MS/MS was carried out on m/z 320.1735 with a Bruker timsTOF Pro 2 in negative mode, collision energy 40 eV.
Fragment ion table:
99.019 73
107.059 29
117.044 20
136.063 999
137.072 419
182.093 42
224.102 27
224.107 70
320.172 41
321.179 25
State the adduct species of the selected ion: [M-H]-
Proposed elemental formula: C15H23N5O3
Fragment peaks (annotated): 182.093 C8H12N3O2-; 137.072 C7H9N2O-; 99.019 C3H3N2O2-
Double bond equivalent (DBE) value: 7
What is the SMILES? Cc1n[nH]c(C)c1C1COCCN1CCCN1C(=O)CNC1=O
